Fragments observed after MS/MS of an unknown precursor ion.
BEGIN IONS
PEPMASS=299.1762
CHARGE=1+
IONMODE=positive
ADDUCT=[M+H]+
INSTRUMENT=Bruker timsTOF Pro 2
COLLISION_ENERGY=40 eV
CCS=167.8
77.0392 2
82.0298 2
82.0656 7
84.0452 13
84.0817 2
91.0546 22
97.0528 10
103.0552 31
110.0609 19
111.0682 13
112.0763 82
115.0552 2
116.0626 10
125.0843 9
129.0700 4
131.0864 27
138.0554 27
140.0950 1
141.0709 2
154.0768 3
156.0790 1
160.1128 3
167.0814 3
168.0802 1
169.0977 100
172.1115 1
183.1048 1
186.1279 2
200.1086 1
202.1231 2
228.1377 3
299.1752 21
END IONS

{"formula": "C18H22N2O2", "smiles": "CCc1nc(C)c(C(=O)N(C)CC2(c3ccccc3)CC2)o1"}
